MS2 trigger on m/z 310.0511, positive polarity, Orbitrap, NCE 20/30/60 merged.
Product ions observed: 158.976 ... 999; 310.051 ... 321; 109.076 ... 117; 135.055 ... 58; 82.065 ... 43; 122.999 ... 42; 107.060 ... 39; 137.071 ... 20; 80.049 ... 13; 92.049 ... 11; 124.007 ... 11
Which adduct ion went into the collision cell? [M+H]+. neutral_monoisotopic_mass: 309.0436. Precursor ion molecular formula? C14H14Cl2N3O+. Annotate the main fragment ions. 158.976 C7H5Cl2+; 135.055 C7H7N2O+; 109.076 C6H9N2+. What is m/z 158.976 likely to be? C7H5Cl2+. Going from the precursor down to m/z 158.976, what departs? C7H9N3O. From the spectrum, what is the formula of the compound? C14H13Cl2N3O. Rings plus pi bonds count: 9. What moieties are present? amide; benzene ring; pyrimidine; aryl chloride. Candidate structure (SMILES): n1cnc(C(=O)NCc2ccc(Cl)cc2Cl)c(C)c1C.
